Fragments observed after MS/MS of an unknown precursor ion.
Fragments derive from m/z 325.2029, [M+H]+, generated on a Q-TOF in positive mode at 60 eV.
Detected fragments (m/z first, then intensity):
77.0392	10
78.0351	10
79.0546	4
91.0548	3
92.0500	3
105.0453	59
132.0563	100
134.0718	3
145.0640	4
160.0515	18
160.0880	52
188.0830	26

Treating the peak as [M+H]+ leaves a neutral of 325.2029 - 1.0073 = 324.1956 Da.
Accurate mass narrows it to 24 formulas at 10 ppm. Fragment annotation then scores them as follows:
C16H25FN4O2 -1.6 ppm, 85%
C19H24N4O +1.9 ppm, 96%
C12H21FN10 +6.6 ppm, 81%
C16H28N4OS -8.5 ppm, 81%
Best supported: C19H24N4O, mass error +1.9 ppm, RDBE 10.
How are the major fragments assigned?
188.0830 C10H10N3O+, loss of C9H15N
160.0880 C9H10N3+, loss of C10H15NO
160.0515 C8H6N3O+, loss of C11H19N
132.0563 C7H6N3+, loss of C12H19NO
78.0351 C5H4N+, loss of C14H21N3O
Fragment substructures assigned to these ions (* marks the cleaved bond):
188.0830 *C(=O)c1cc2cnn(CC)c2nc1C
160.0880 *c1cc2cnn(CC)c2nc1C
160.0515 *C(=O)c1cc2cnn(*)c2nc1C
132.0563 *c1cc2cnn(*)c2nc1C
We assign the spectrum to 1-cyclopropyl-2-{1-ethyl-6-methyl-1H-pyrazolo[3,4-b]pyridine-5-carbonyl}-2-azaspiro[3.3]heptane, formula C19H24N4O, SMILES CCn1ncc2cc(C(=O)N3CC4(CCC4)C3C3CC3)c(C)nc21.
